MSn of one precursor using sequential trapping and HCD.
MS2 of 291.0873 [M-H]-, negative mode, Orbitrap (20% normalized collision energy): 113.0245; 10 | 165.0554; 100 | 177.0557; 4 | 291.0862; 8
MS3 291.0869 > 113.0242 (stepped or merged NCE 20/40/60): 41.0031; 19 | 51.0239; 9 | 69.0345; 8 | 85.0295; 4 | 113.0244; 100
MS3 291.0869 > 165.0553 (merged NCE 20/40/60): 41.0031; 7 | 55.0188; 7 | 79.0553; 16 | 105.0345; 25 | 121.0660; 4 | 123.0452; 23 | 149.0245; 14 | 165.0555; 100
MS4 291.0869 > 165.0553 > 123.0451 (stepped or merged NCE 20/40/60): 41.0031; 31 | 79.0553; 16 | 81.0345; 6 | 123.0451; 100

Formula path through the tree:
C15H15O6- -(C10H10O3)-> C5H5O3-
C15H15O6- -(C6H6O3)-> C9H9O3- -(C2H2O)-> C7H7O2-
{"formula": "C15H16O6", "np_class": "Polyketides / Phloroglucinols", "name": "Peniphenone D", "smiles": "CC(=O)c1cc(C)c(O)c(CC2=C(O)C(C)OC2=O)c1O", "reported_from": "Penicillium dipodomyicola"}
